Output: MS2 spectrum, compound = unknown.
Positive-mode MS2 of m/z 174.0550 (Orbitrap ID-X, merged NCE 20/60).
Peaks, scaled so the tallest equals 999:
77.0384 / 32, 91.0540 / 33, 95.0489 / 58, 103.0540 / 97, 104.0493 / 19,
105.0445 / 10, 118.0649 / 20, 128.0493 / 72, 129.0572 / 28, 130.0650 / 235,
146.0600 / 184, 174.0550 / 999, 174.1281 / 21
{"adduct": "[M+H]+", "formula": "C10H7NO2", "smiles": "O=C(O)c1ccnc2ccccc12", "name": "Quinoline-4-carboxylic acid"}
